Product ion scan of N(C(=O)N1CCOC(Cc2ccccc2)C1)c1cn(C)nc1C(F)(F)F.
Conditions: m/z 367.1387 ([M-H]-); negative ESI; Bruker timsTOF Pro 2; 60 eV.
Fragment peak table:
68.994 3 CF3-
91.055 22 C7H7-
117.035 4 C8H5O-
149.021 4
174.999 100
